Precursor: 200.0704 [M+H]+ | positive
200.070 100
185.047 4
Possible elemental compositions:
C12H9NO2 (-1.0 ppm), C4H11ClFN5O (-2.5 ppm), C7H10ClN5 (+3.3 ppm), C5H9N7S (-4.5 ppm)
Formula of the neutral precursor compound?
C12H9NO2
IHD?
9
How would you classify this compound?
Organoheterocyclic compounds > Quinolines and derivatives > Furanoquinolines
Known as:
Dictamnine
Please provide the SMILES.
COc1c2ccccc2nc2occc12
Most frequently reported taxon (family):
Rutaceae
MS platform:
Orbitrap ID-X
CE:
NCE 20
